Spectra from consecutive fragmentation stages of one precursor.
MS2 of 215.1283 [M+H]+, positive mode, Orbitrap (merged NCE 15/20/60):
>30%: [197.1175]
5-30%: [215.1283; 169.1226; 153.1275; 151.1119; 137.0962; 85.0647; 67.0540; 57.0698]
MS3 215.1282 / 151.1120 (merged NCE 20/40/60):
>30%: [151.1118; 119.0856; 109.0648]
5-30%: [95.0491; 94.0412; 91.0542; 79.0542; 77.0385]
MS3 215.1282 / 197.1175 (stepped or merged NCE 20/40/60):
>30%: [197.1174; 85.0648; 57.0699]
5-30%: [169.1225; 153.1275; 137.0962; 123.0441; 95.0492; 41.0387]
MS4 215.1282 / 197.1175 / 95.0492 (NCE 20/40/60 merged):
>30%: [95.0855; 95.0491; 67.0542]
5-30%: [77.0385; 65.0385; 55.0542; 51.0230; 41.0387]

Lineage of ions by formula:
C11H19O4+, minus CH4O3 gives C10H15O+
C11H19O4+, minus H2O gives C11H17O3+, minus C5H10O2 gives C6H7O+
Formula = C11H18O4
Np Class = Polyketides; Cyclic polyketides
Name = Pestalotin
Smiles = CCCCC(O)C1CC(OC)=CC(=O)O1
Main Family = Amphisphaeriaceae
